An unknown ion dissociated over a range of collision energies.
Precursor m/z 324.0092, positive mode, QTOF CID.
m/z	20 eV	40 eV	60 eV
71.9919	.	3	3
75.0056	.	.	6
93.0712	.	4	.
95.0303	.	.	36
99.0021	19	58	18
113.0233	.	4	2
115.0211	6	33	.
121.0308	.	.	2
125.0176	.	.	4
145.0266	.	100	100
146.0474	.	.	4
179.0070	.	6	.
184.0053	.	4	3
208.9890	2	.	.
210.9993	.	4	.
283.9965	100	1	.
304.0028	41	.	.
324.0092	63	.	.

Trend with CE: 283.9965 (C10H7FN3O2S2+) dominant early, 145.0266 (C7H4F3+) dominant late.
Adduct: [M+H]+
Identify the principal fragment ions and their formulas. 304.0028 C10H8F2N3O2S2+; 283.9965 C10H7FN3O2S2+; 145.0266 C7H4F3+; 115.0211 C5H7OS+
Formula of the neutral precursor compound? C10H8F3N3O2S2
What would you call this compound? N-(5-methyl-1,3,4-thiadiazol-2-yl)-2-(trifluoromethyl)benzene-1-sulfonamide
Molecular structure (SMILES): Cc1nnc(NS(=O)(=O)c2ccccc2C(F)(F)F)s1
